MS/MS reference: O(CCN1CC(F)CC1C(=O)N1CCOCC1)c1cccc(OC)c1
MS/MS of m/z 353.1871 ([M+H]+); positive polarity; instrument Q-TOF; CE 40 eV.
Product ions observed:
(91.054, 3)[C7H7+] (94.065, 60)[C6H8N+] (100.056, 7)[C5H7FN+] (114.071, 18)[C6H9FN+] (115.079, 11)[C6H10FN+] (121.065, 2)[C8H9O+] (123.081, 6)[C8H11O+] (125.060, 3)[C7H9O2+] (130.067, 4)[C6H9FNO+] (151.076, 27)[C9H11O2+] (218.118, 71) (238.124, 100)[C13H17FNO2+]
